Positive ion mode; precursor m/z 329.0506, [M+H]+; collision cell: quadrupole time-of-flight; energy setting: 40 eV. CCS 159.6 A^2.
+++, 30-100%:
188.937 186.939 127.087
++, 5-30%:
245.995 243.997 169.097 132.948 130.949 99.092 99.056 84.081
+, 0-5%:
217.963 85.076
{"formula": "C13H17BrN2O3", "fragments": "243.997 C9H11BrNO2+; 186.939 C6H4BrO2+; 169.097 C8H13N2O2+; 130.949 C4H4Br+; 127.087 C6H11N2O+; 99.092 C5H11N2+; 99.056 C4H7N2O+; 84.081 C5H10N+", "name": "1-[4-(5-bromo-3-methylfuran-2-carbonyl)-1,4-diazepan-1-yl]ethan-1-one", "smiles": "CC(=O)N1CCCN(C(=O)c2oc(Br)cc2C)CC1"}
